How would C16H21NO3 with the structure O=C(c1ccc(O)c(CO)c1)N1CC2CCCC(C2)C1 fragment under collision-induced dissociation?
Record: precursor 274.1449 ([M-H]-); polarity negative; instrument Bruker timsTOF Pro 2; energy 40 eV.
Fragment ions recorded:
# 30-100%
244.135 [C15H18NO2-]; 272.130
# 5-30%
228.139 [C15H18NO-]; 255.127; 256.134 [C16H18NO2-]; 274.146 [C16H20NO3-]
# 0-5%
92.027 [C6H4O-]; 120.022 [C7H4O2-]; 174.056 [C10H8NO2-]
